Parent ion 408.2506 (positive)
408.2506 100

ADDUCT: [M+H]+
FORMULA: C22H29N7O
PRECURSOR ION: C22H30N7O+
INSTRUMENT: Orbitrap ID-X
COLLISION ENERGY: 20% (normalized)
